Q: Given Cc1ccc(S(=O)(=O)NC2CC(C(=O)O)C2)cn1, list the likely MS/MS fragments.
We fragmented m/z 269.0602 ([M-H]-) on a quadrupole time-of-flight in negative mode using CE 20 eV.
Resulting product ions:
M/Z	Relative (%)
92.050	14
107.061	2
156.012	100
171.024	42
225.070	20
Ion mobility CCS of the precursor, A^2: 165.2
